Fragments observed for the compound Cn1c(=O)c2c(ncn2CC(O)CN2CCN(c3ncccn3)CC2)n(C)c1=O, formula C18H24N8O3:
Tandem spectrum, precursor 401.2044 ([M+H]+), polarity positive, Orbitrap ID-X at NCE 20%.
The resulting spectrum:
122.0711 → 13; 221.1398 → 13
401.2042 → 100
